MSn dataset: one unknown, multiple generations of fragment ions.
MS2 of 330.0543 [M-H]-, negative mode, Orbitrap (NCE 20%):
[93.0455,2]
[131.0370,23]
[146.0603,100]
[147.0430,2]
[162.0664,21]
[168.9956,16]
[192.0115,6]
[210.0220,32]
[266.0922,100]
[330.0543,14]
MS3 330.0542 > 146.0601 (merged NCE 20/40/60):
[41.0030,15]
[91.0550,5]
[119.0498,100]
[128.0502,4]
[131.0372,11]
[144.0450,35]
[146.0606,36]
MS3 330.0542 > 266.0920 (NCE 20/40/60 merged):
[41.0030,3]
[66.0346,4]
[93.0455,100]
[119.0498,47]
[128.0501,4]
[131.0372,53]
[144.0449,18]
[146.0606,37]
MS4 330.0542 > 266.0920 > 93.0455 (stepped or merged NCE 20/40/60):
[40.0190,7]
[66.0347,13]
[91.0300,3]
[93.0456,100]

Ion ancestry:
C15H12N3O4S- -(C6H4N2O3S)-> C9H8NO-
C15H12N3O4S- -(O2S)-> C15H12N3O2- -(C10H7NO2)-> C5H5N2-
- Assigned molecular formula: C15H13N3O4S
- Chemical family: Organoheterocyclic compounds / Benzothiazines
- Annotation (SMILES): CN1C(C(=O)Nc2ccccn2)=C(O)c2ccccc2S1(=O)=O
- Can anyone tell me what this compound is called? piroxicam
